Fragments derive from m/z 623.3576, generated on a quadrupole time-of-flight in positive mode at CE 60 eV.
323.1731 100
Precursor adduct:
[2M+Na]+
State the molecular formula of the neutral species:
C18H24N2O2
Peak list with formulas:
323.1731 C18H24N2NaO2+
